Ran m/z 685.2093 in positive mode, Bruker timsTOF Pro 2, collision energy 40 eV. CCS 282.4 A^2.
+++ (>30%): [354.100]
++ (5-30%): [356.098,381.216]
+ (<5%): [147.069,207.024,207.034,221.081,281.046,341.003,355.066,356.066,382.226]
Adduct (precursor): [2M+Na]+. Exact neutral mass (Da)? 331.1103. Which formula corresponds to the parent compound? C15H17N5O2S. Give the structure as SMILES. CCCc1cc(NC(=O)c2cnc3sc(C)c(C)n3c2=O)n[nH]1. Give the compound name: 2,3-dimethyl-5-oxo-N-(5-propyl-1H-pyrazol-3-yl)-5H-[1,3]thiazolo[3,2-a]pyrimidine-6-carboxamide.
